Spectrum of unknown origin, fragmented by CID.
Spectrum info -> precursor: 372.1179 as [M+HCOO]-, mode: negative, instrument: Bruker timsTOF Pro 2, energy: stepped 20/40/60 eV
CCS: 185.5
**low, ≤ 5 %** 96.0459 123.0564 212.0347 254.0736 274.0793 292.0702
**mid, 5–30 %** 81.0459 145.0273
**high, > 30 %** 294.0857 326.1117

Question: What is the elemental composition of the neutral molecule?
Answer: C15H16F3N3O2
Question: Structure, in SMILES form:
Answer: COCC(NC(=O)c1cnn(C)c1)c1cccc(C(F)(F)F)c1
Question: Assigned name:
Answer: N-{2-methoxy-1-[3-(trifluoromethyl)phenyl]ethyl}-1-methyl-1H-pyrazole-4-carboxamide
